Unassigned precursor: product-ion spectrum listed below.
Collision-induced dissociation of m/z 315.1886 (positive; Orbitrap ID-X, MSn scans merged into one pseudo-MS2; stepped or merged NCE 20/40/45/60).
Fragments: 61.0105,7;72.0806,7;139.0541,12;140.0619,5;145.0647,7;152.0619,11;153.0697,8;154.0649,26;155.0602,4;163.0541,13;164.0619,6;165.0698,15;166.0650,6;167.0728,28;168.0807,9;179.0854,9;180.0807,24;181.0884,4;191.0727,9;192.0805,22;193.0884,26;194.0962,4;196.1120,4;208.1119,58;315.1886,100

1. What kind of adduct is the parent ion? [M+H]+
2. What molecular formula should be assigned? C19H26N2S
3. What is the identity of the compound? pergolide
4. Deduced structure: CCCN1CC(CSC)CC2c3cccc4[nH]cc(c34)CC21
